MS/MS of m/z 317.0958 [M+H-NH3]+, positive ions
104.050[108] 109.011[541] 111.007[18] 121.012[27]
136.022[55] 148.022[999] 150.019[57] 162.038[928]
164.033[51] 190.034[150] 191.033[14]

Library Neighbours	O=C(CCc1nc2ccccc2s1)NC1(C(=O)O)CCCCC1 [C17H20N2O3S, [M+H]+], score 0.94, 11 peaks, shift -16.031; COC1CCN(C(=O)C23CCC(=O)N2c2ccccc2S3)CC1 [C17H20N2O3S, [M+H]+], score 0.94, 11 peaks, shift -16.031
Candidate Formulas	C16H19N3O3S (+1.1 ppm), C11H14F3N7O2 (-3.1 ppm), C12H18F2N5O2P (-4.6 ppm), C12H25ClFNO4S (-7.8 ppm), C13H21Cl2N5O (+8.3 ppm); 65 CHNOPSFCl formulas within 10 ppm
Formula	C16H19N3O3S
Groups	amide, lactam, thioether, benzene ring
Smiles	CC(C)(CNC(=O)C12CCC(=O)N1c1ccccc1S2)C(N)=O
Instrument	Bruker timsTOF Pro 2
Collision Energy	60 eV
Ccs	168.7
